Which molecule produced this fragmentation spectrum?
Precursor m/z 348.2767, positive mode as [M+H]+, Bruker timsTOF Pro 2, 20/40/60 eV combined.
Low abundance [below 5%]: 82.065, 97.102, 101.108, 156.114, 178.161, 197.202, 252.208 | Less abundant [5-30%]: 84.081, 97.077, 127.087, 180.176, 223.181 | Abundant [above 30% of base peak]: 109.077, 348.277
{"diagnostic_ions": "84.081 = tetrahydropyridinium (piperidine type)", "formula": "C19H33N5O", "rdbe": "6", "smiles": "N1(C2CCC(C)CC2)CCC(NC(=O)NCc2cnn(C)c2C)CC1"}
